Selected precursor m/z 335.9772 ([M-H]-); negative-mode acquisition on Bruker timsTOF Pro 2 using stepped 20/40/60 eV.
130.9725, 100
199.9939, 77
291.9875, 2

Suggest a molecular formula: C11H12ClNO5S2
Precursor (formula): C11H11ClNO5S2-
What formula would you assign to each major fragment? 199.9939 C8H7ClNOS-; 130.9725 C5H4ClS-
Which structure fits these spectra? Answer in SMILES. Cc1csc(C(=O)N2CCS(=O)(=O)CC2C(=O)O)c1Cl
